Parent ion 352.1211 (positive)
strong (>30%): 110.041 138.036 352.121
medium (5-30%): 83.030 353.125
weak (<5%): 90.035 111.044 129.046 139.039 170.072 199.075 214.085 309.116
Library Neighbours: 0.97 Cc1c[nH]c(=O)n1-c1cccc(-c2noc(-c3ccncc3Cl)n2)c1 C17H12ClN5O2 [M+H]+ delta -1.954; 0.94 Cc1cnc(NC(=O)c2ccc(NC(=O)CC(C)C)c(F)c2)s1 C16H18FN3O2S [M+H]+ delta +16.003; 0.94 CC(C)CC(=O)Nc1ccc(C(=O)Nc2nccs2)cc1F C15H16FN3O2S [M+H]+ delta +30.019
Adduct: [M+H]+
Neutral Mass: 351.1132
Formula: C18H14FN5O2
Fragments: 110.041 C6H5FN+
Smiles: Cc1cnc(F)cc1-c1nc(-c2cccc(-n3c(C)c[nH]c3=O)c2)no1
Instrument: Bruker timsTOF Pro 2
Collision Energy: 20/40/60 eV combined
Ccs: 191.4
